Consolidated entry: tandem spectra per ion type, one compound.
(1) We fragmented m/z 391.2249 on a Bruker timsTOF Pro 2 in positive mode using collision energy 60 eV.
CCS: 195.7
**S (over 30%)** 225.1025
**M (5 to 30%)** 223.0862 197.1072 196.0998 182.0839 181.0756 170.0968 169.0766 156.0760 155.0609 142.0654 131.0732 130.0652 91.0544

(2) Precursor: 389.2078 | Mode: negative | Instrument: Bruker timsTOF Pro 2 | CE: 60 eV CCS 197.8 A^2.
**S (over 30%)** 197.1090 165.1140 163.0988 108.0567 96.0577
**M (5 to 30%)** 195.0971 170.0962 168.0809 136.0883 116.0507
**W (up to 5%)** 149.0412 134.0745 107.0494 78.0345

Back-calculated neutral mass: 390.2176 from 391.2249 as [M+H]+, 390.2151 from 389.2078 as [M-H]-.
Candidate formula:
C22H26N6O
Identify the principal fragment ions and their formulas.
from the [M-H]- precursor, 197.1090 C13H13N2-; 165.1140 C8H13N4-; 163.0988 C8H11N4-; 108.0567 C5H6N3-; 96.0577 C4H6N3-
Enter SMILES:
Cc1nc(C2CCCN(C(=O)c3nn(-c4ccccc4C)c4c3CCC4)C2)n[nH]1
